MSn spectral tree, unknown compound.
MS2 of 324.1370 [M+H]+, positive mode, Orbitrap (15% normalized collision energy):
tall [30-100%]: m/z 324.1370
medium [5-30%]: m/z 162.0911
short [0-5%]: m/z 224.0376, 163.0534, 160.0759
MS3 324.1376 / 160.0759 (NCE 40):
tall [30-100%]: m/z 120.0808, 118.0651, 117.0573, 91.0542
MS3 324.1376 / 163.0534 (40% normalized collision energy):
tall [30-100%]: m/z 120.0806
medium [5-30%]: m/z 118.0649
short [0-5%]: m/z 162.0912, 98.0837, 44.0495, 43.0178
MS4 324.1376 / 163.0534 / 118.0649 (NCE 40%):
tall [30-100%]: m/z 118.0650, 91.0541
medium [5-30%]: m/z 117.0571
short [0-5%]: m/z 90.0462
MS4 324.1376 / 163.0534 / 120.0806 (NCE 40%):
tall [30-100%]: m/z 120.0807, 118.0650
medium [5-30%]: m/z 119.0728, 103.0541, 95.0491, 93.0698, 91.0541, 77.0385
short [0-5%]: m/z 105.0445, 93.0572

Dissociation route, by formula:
C15H22N3O3S+, minus C5H12N2O2S gives C10H10NO+
C15H22N3O3S+, minus C10H11NO gives C5H11N2O2S+
Q: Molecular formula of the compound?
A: C15H21N3O3S
Q: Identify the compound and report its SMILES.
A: CC(=O)N1CCc2cc(S(=O)(=O)N3CCCNCC3)ccc21
